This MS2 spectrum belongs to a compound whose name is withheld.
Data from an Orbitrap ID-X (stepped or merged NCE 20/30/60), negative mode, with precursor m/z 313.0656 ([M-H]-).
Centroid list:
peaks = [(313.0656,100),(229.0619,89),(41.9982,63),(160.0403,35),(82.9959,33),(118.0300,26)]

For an [M-H]- ion, the uncharged species has mass 313.0656 + 1.0073 = 314.0729 Da.
Against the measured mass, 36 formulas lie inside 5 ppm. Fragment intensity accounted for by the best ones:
C16H14N2O3S +1.2 ppm, 100%
C13H15FN2O4S -2.5 ppm, 100%
C11H15ClN6OS +3.9 ppm, 100%
Tied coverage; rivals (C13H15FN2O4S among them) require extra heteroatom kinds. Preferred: C16H14N2O3S, +1.2 ppm, RDBE 11.
Interpreting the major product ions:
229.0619 C12H9N2O3-, loss of C4H4S
160.0403 C9H6NO2-, loss of C7H7NOS
82.9959 C4H3S-, loss of C12H10N2O3
41.9982 CNO-, loss of C15H13NO2S; cyanate
Taken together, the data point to O=C(NCCNc1cc(=O)oc2ccccc12)c1cccs1 (C16H14N2O3S).
